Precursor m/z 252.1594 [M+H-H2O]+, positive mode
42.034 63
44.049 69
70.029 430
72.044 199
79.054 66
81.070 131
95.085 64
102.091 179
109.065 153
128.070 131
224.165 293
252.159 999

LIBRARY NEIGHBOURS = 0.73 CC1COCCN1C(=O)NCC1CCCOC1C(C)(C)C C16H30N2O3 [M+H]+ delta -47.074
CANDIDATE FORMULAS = C14H23NO4 (-0.1 ppm), C12H25F2NOS (+0.7 ppm), C7H23N7O2S (-2.6 ppm), C8H24N5O3P (+3.8 ppm), C11H24FNO5 (-4.3 ppm); 7 CHNOPSFCl formulas within 5 ppm
FORMULA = C14H23NO4
FRAGMENTS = 224.165 C13H22NO2+, 72.044 C3H6NO+, 70.029 C3H4NO+
GROUPS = carboxylic acid; amide; morpholine
SMILES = CC1COCCN1C(=O)CC1(CC(=O)O)CCCC1
INSTRUMENT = Orbitrap ID-X, MSn scans merged into one pseudo-MS2
COLLISION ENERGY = stepped or merged NCE 20/40/45/60
